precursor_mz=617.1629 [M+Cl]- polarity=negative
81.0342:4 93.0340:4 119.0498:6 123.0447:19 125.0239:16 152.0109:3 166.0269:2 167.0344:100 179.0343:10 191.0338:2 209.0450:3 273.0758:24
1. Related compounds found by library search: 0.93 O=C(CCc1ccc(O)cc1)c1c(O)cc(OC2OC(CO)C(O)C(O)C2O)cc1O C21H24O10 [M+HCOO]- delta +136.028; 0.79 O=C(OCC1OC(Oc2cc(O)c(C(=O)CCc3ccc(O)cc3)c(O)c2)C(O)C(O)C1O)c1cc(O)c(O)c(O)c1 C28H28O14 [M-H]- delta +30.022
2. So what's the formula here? C27H34O14
3. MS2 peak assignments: 273.0758 C15H13O5-; 167.0344 C8H7O4-; 123.0447 C7H7O2-
4. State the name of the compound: naringin dihydrochalcone
5. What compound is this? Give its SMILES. CC1OC(OC2C(Oc3cc(O)c(C(=O)CCc4ccc(O)cc4)c(O)c3)OC(CO)C(O)C2O)C(O)C(O)C1O
6. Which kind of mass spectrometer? Orbitrap ID-X
7. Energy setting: NCE 60%
